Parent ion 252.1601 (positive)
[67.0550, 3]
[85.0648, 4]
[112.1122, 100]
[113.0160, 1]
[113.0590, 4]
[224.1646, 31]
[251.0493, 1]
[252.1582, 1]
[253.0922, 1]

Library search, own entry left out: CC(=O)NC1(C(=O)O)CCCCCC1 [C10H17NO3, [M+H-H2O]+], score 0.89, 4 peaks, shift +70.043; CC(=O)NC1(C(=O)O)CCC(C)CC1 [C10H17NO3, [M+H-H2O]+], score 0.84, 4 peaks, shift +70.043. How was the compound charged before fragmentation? [M+H-CH3OH]+. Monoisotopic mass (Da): 283.1784. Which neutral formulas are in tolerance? C8H25N7O2S (0.0 ppm), C12H26FNO5 (-1.6 ppm), C15H25NO4 (+2.4 ppm), C13H22FN5O (-6.4 ppm), C8H22FN7O3 (+7.8 ppm); 11 CHNOPSFCl formulas within 10 ppm. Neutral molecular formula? C15H25NO4. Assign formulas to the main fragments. 224.1646 C13H22NO2+, 112.1122 C7H14N+, 85.0648 C5H9O+. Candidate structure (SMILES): COC(=O)C1(NC(=O)C2CCOCC2)CCCCCC1. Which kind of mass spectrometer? Bruker timsTOF Pro 2. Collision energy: 20 eV. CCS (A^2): 154.7.
